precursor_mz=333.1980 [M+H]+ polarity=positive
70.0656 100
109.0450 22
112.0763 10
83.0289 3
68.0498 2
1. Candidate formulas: C19H25FN2O2 (+2.2 ppm), C14H23F3N6 (-8.7 ppm), C16H26F6 (-9.5 ppm); 27 CHNOPSFCl formulas within 10 ppm
2. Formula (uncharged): C19H25FN2O2
3. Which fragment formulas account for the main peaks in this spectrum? 112.0763 C6H10NO+, 109.0450 C7H6F+, 70.0656 C4H8N+
4. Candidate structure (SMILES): CC(=O)N1CCCC1C(=O)NCC1(c2ccc(F)cc2)CCCC1
5. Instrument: Bruker timsTOF Pro 2
6. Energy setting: 60 eV
7. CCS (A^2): 175.5
